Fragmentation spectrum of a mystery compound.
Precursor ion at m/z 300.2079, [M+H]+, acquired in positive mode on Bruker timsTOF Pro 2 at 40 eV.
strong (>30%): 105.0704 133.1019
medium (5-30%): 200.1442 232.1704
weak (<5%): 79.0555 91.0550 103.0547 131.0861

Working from [M+H]+: M = 300.2079 - 1.0073 = 299.2006 Da.
Mass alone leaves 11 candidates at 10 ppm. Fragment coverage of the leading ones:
C15H26FN3O2 -0.9 ppm, 84%
C16H30NO2P -2.6 ppm, 83%
C18H25N3O +2.9 ppm, 99%
C11H22FN9 +8.0 ppm, 91%
Fragment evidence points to C18H25N3O; deviation +2.9 ppm, 8 rings plus double bonds.
So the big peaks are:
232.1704 C15H22NO+, loss of C3H4N2
200.1442 C14H18N+, loss of C4H8N2O
133.1019 C10H13+, loss of C8H13N3O
105.0704 C8H9+, loss of C10H17N3O
91.0550 C7H7+, loss of C11H19N3O; benzyl/tropylium
The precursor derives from 2-[(4R)-1-[2-(4-ethylphenyl)ethyl]-4-methoxypyrrolidin-2-yl]-1H-imidazole (C18H25N3O), SMILES c1cnc(C2CC(OC)CN2CCc2ccc(CC)cc2)[nH]1.
